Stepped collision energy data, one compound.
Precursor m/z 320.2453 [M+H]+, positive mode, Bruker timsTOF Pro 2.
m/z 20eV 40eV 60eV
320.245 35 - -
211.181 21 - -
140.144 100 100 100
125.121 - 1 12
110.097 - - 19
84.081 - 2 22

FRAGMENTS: 211.181 C12H23N2O+, 140.144 C9H18N+, 125.121 C8H15N+, 110.097 C7H12N+, 84.081 C5H10N+
FORMULA: C17H29N5O
SMILES: CC(C)C(C(=O)NCCn1cnnc1C1CC1)N1CCCCC1
